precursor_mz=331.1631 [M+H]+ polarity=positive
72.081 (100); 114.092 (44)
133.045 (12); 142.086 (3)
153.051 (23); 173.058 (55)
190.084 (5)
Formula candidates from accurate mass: C11H27FN4O2S2 (-0.4 ppm), C16H21F3N2O2 (+0.9 ppm), C18H25ClF2O (-1.1 ppm), C9H24FN6O4P (-6.8 ppm); 46 CHNOPSFCl formulas within 10 ppm. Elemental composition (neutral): C16H21F3N2O2. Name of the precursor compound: 2-acetamido-3-methyl-N-{2-[4-(trifluoromethyl)phenyl]ethyl}butanamide. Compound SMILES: CC(=O)NC(C(=O)NCCc1ccc(C(F)(F)F)cc1)C(C)C. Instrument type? Bruker timsTOF Pro 2. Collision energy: 40 eV. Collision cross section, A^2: 171.0.
